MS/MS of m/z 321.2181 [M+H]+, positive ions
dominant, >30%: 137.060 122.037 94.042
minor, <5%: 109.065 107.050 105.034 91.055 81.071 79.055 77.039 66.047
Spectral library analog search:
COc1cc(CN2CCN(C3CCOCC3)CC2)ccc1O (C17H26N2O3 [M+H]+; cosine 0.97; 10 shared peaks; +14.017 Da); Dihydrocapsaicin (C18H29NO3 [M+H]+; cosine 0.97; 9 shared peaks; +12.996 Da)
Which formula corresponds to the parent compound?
C18H28N2O3
Main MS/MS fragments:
137.060 C8H9O2+; 122.037 C7H6O2+; 94.042 C6H6O+; 77.039 C6H5+
Are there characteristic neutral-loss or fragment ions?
91.055 = benzyl/tropylium, 77.039 = phenyl
SMILES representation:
COc1cc(CNC(=O)CC(C)(C)N)ccc1OC1CCCC1
Which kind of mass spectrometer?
Bruker timsTOF Pro 2
Which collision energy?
60 eV
Collision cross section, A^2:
194.6
